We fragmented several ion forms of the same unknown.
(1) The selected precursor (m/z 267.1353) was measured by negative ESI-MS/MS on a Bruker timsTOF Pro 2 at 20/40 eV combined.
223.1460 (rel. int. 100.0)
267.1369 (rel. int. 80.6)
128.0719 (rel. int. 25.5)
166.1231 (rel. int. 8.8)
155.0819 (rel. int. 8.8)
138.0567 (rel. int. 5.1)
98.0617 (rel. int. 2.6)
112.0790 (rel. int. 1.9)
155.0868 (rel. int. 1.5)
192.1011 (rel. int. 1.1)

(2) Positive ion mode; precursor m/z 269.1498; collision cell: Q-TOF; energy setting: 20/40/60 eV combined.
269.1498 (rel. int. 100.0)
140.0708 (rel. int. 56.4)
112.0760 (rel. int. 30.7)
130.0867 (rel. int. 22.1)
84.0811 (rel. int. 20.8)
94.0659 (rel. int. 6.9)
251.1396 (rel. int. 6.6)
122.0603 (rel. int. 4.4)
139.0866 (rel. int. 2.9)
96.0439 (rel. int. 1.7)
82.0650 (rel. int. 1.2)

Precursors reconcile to 268.1426 from 267.1353 as [M-H]-, 268.1425 from 269.1498 as [M+H]+.
Q: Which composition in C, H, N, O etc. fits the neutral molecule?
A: C13H20N2O4
Q: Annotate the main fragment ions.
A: from the [M+H]+ precursor, 140.0708 C7H10NO2+, 130.0867 C6H12NO2+, 112.0760 C6H10NO+, 94.0659 C6H8N+, 84.0811 C5H10N+
Q: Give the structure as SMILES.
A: CN1CCC(C(=O)N2CCCC(C(=O)O)C2)CC1=O
